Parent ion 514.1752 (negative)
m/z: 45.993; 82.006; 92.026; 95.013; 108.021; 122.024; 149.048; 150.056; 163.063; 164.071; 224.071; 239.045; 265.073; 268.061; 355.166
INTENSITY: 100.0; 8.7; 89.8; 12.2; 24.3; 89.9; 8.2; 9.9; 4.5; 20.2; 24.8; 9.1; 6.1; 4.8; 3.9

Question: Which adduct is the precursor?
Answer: [M+Cl]-
Question: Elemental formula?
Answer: C26H29N3O6
Question: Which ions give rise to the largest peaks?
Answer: 224.071 C14H10NO2-; 122.024 C6H4NO2-; 45.993 NO2-
Question: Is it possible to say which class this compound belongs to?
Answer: Pyridines and derivatives / Hydropyridines
Question: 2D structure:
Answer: COC(=O)C1=C(C)NC(C)=C(C(=O)OCCN(C)Cc2ccccc2)C1c1cccc([N+](=O)[O-])c1
Question: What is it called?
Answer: Nicardipine
Question: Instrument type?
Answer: Orbitrap ID-X
Question: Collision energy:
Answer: NCE 60
